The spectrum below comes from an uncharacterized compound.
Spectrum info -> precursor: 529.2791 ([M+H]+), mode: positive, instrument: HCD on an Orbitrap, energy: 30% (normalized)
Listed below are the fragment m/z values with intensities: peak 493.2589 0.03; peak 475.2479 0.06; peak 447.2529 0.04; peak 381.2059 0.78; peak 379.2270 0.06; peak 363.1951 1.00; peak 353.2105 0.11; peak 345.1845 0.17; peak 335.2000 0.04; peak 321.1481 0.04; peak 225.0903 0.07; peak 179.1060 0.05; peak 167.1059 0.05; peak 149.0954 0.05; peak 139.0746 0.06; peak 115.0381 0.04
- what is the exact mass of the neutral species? 528.2723
- Elemental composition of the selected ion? C30H41O8+
- Fragment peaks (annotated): 475.2479 C30H35O5+, 381.2059 C24H29O4+, 379.2270 C25H31O3+, 363.1951 C24H27O3+, 353.2105 C23H29O3+, 345.1845 C24H25O2+, 225.0903 C15H13O2+, 139.0746 C8H11O2+
- Deduce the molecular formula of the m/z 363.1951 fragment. C24H27O3+
- The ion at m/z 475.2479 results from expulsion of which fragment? H6O3
- Formula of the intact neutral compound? C30H40O8
- Double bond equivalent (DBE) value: 11
- State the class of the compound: Lipids and lipid-like molecules > Steroids and steroid derivatives
- Key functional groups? carboxylic acid; ketone; alcohol; steroid-type tetracycle
- Proposed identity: Deacetyl ganoderic acid F
- Give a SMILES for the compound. O=C(CC(C)C(=O)O)CC(C)C1CC(=O)C2(C)C3=C(C(=O)C(O)C12C)C1(C)CCC(=O)C(C)(C)C1CC3=O
